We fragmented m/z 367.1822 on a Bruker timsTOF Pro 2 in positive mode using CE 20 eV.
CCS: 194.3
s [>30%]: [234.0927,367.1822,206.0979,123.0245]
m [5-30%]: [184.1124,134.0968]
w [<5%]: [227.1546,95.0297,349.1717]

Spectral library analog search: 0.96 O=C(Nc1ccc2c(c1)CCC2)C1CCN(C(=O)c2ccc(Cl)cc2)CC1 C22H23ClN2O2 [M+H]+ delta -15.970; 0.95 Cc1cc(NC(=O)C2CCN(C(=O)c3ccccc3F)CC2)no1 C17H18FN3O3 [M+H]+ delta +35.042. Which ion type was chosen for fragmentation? [M+H]+. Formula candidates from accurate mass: C22H23FN2O2 (+1.5 ppm), C17H24ClFN6 (+3.9 ppm), C17H23F5N2O (+5.1 ppm), C13H26F4N2O5 (-7.8 ppm); 62 CHNOPSFCl formulas within 10 ppm. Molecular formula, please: C22H23FN2O2. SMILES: O=C(Nc1ccc2c(c1)CCC2)C1CCN(C(=O)c2ccc(F)cc2)CC1.
